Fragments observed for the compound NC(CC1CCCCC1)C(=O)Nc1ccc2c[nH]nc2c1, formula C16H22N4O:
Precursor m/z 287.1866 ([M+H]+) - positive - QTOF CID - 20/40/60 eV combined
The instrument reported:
Strong [> 30 %]: 126.128 [C8H16N+],134.072 [C7H8N3+]. Medium [5–30 %]: 83.086 [C6H11+],107.061 [C6H7N2+],117.045 [C7H5N2+],287.187 [C16H23N4O+]. Weak [≤ 5 %]: 80.050 [C5H6N+],90.034,109.102 [C8H13+],242.165 [C15H20N3+].
